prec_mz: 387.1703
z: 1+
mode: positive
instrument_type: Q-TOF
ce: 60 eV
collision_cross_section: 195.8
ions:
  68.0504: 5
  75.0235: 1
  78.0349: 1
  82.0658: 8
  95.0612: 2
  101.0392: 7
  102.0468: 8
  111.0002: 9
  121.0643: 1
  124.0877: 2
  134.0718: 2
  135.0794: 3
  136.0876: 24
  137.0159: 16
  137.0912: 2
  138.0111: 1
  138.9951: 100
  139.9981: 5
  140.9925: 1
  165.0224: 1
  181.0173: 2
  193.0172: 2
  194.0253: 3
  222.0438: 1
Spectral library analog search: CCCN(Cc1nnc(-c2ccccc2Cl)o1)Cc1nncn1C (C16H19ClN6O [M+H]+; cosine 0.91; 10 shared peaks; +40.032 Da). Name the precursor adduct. [M+H]+. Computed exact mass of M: 386.1622. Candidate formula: C19H23ClN6O. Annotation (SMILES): C1(c2nnc(CN(CCC)Cc3nnc(-c4ccccc4Cl)o3)n2C)CC1.
